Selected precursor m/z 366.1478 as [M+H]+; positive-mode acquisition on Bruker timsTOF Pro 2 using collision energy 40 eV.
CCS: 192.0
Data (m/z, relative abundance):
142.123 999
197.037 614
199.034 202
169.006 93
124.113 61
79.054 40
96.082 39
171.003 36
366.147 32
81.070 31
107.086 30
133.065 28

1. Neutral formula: C19H24ClNO4
2. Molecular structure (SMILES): O=C(Cc1cc(Cl)c2c(c1)OCCCO2)N1CCCC2COCCC21
3. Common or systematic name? 2-(9-chloro-3,4-dihydro-2H-1,5-benzodioxepin-7-yl)-1-{octahydro-1H-pyrano[4,3-b]pyridin-1-yl}ethan-1-one
